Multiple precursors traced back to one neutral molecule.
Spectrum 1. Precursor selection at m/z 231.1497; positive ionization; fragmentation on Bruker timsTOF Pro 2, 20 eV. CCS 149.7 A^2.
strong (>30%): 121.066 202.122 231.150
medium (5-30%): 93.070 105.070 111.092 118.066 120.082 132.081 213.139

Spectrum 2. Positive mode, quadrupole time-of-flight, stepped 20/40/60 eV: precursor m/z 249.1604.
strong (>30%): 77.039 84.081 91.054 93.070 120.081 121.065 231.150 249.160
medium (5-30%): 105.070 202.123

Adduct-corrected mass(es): 248.1530 from 231.1497 as [M+H-H2O]+; 248.1531 from 249.1604 as [M+H]+.
formula	C14H20N2O2
fragments	from the [M+H-H2O]+ precursor, 202.122 C13H16NO+, 121.066 C8H9O+, 120.082 C8H10N+, 105.070 C8H9+, 93.070 C7H9+
smiles	N1CCCC(C(=O)NCc2ccccc2CO)C1
